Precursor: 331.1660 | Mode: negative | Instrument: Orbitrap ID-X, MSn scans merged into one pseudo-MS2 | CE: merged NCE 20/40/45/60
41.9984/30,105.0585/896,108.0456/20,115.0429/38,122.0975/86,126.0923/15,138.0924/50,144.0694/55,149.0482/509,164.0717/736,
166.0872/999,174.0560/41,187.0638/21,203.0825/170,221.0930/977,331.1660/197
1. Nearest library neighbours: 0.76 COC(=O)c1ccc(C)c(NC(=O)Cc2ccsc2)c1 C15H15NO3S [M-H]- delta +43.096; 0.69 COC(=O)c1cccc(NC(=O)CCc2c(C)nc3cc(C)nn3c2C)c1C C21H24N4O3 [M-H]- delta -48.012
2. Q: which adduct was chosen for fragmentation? [M-H]-
3. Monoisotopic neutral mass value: 332.1736
4. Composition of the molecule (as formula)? C18H24N2O4
5. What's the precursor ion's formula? C18H23N2O4-
6. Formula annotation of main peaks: 221.0930 C11H13N2O3-, 166.0872 C9H12NO2-, 164.0717 C9H10NO2-, 149.0482 C8H7NO2-, 105.0585 C7H7N-
7. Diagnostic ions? 41.9984 = cyanate
8. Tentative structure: COC(=O)c1ccc(NC(=O)CNC(=O)C2CCCCC2)c(C)c1
9. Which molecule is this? Methyl 4-(2-(cyclohexanecarboxamido)acetamido)-3-methylbenzoate
